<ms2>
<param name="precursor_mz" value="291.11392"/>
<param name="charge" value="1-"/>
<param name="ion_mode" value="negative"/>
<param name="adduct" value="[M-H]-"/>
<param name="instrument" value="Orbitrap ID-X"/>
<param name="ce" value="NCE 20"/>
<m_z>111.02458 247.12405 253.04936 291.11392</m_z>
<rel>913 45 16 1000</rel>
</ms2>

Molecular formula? C15H17FN2O3. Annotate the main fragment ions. 247.12405 C14H16FN2O-. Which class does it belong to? Benzoic acids and derivatives. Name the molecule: Acoramidis. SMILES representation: Cc1n[nH]c(C)c1CCCOc1cc(C(=O)O)ccc1F.
